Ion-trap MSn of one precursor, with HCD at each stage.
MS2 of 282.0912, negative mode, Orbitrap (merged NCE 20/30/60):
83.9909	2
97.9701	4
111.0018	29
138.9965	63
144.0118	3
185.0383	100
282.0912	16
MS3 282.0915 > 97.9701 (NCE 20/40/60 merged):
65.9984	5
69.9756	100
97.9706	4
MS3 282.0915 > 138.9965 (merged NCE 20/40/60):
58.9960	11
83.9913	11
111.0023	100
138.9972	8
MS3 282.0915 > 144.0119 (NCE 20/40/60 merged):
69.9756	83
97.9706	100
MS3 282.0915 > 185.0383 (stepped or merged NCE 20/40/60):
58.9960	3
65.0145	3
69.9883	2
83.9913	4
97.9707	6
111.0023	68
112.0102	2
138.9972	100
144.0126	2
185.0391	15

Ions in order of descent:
C12H16N3O3S- -(C7H13NO2)-> C5H3N2OS-
C12H16N3O3S- -(C7H10N2O)-> C5H6NO2S-
C12H16N3O3S- -(C5H7NO)-> C7H9N2O2S-
Question: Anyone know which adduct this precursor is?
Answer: [M-H]-
Question: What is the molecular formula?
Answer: C12H17N3O3S
Question: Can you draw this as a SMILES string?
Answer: CCOC(=O)c1sc(NC(=O)NCC2CC2)nc1C
